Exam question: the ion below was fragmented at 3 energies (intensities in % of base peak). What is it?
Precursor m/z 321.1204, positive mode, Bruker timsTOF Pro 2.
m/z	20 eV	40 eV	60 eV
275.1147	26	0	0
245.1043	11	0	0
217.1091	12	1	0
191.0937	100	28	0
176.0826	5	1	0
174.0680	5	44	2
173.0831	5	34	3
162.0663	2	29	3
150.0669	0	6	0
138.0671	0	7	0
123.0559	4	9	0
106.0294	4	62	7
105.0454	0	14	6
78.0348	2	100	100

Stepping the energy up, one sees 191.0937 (C9H11N4O+) lose its lead to 78.0348 (C5H4N+).
Adduct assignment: [M+H]+
Interpreted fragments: 275.1147 C13H15N4O3+; 245.1043 C12H13N4O2+; 217.1091 C11H13N4O+; 191.0937 C9H11N4O+; 174.0680 C9H8N3O+; 173.0831 C9H9N4+; 162.0663 C8H8N3O+; 78.0348 C5H4N+
Provide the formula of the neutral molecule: C14H16N4O5
SMILES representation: O(C)C(C)(C(=O)O)C(=O)NCCc1noc(-c2ccccn2)n1
